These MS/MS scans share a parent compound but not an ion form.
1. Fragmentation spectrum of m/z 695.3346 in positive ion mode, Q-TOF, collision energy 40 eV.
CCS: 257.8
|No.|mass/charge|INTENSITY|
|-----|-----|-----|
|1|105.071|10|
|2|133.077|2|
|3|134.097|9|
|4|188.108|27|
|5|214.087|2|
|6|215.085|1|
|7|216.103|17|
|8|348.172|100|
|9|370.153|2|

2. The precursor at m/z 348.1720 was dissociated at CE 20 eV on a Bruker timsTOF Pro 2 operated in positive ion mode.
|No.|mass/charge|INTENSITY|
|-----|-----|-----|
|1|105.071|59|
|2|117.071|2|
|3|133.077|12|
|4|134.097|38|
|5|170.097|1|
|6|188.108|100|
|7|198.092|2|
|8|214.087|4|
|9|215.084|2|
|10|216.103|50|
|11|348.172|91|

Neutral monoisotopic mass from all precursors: 347.1637 from 695.3346 as [2M+H]+; 347.1647 from 348.1720 as [M+H]+.
- Suggest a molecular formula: C21H21N3O2
- Assign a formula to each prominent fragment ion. from the [M+H]+ precursor, 214.087 C13H12NO2+; 188.108 C12H14NO+; 134.097 C9H12N+; 133.077 C8H9N2+; 105.071 C8H9+
- In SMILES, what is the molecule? Cc1ccc(-c2noc(C3CC(=O)N(CCc4ccccc4)C3)n2)cc1
